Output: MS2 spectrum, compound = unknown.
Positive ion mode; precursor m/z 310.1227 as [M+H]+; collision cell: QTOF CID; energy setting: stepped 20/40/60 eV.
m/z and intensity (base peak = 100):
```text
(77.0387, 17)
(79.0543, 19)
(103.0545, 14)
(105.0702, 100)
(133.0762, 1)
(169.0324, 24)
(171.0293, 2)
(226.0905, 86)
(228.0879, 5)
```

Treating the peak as [M+H]+ leaves a neutral of 310.1227 - 1.0073 = 309.1154 Da.
Taking C14H19N3O3S from the 36 candidates at 10 ppm (+2.3 ppm error, RDBE 7).
Can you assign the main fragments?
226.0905 C11H16NO2S+, loss of C3H4N2O
169.0324 C8H9O2S+, loss of C6H11N3O
105.0702 C8H9+, loss of C6H11N3O3S
103.0545 C8H7+, loss of C6H13N3O3S
77.0387 C6H5+, loss of C8H15N3O3S; phenyl
Rough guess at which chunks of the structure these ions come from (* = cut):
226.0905 *C(C)N(C)S(=O)(=O)c1ccc(C)cc1C
169.0324 *S(=O)(=O)c1ccc(C)cc1C
105.0702 *c1ccc(C)cc1C
103.0545 *c1ccc(C)cc1C
What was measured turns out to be N(C)(C(C)c1nc(C)no1)S(=O)(=O)c1ccc(C)cc1C, i.e. C14H19N3O3S.
